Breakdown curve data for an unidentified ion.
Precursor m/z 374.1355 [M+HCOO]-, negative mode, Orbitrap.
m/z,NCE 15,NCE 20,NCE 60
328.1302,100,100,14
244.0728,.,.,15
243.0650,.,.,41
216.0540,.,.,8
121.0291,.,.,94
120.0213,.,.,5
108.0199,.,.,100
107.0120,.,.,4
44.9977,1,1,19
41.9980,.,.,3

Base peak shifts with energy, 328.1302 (C17H18N3O4-) first, then 108.0199 (C4H2N3O-) at the top of the ramp.
FORMULA	C17H19N3O4
SMILES	COC(=O)c1ccc(C(=O)Nc2cnn(C3CCOCC3)c2)cc1
